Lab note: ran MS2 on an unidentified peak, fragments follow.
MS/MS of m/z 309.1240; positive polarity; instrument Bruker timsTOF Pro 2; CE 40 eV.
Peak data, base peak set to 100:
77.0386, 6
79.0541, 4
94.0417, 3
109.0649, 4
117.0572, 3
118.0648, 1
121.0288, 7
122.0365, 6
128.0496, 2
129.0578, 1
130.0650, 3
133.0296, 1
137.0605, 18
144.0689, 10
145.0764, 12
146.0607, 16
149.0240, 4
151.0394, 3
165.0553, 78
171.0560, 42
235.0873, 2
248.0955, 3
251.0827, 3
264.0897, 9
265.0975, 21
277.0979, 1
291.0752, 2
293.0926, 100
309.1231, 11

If [M+H]+ is correct, the neutral compound is 309.1240 - 1.0073 = 308.1167 Da.
Against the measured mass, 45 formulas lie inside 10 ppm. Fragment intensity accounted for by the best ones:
C11H16N8OS -0.2 ppm, 99%
C15H17FN2O4 -1.7 ppm, 98%
C18H16N2O3 +2.0 ppm, 99%
C8H14F2N8O3 +3.3 ppm, 98%
C13H17ClN6O +4.8 ppm, 99%
Result: C18H16N2O3 (+2.0 ppm, RDBE 12). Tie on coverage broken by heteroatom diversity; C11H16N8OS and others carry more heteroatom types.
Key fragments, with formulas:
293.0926 C17H13N2O3+, loss of CH4
265.0975 C16H13N2O2+, loss of C2H4O
171.0560 C10H7N2O+, loss of C8H10O2
165.0553 C9H9O3+, loss of C9H8N2
145.0764 C9H9N2+, loss of C9H8O3
144.0689 C9H8N2+, loss of C9H9O3
137.0605 C8H9O2+, loss of C10H8N2O
Putative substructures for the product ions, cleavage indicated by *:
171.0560 *C(=O)Nc1cnc2ccccc2c1
165.0553 *C(=O)c1ccc(OC)c(OC)c1
145.0764 *Nc1cnc2ccccc2c1
144.0689 *Nc1cnc2ccccc2c1
Our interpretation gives 3,4-dimethoxy-N-(quinolin-3-yl)benzamide (C18H16N2O3): COc1ccc(C(=O)Nc2cnc3ccccc3c2)cc1OC
